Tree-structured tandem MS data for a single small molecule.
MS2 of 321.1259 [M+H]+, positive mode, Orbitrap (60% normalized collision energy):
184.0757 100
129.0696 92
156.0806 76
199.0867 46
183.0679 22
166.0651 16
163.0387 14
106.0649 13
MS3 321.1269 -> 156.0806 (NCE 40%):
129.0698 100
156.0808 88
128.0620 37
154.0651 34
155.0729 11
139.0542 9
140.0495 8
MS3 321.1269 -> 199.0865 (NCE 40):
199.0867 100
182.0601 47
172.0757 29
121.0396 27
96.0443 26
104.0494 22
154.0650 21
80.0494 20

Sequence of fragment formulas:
C16H21N2O3S+ -(C5H11NO3S)-> C11H10N+
C16H21N2O3S+ -(C4H10O2S)-> C12H11N2O+
Q: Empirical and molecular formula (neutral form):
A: C16H20N2O3S
Q: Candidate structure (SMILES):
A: CCCS(=O)(=O)N(C)Cc1cccnc1Oc1ccccc1
Q: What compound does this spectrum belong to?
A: N-METHYL-N-[(2-PHENOXYPYRIDIN-3-YL)METHYL]PROPANE-1-SULFONAMIDE
